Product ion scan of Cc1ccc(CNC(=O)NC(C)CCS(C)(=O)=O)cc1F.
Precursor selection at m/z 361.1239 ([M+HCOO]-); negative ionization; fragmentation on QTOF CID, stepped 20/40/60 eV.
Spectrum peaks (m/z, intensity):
MEDIUM:
361.1235; 63.9624
LARGE:
315.1186; 78.9863
